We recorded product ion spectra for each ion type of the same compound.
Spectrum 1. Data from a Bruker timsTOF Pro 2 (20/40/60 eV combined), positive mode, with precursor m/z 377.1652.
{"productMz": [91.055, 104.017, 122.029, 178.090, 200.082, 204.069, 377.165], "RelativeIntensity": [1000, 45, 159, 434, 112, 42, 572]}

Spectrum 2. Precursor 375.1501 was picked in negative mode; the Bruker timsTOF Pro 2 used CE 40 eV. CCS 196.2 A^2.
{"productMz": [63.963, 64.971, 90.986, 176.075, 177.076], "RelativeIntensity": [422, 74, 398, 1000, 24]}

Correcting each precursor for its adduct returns 376.1579 from 377.1652 as [M+H]+, 376.1574 from 375.1501 as [M-H]-.
formula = C18H24N4O3S
fragments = from the [M+H]+ precursor, 200.082 C11H10N3O+, 178.090 C7H16NO2S+, 122.029 C3H8NO2S+, 104.017 C3H6NOS+, 91.055 C7H7+
smiles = CC1(C)CCN(C(=O)Nc2cnn(Cc3ccccc3)c2)CCS1(=O)=O
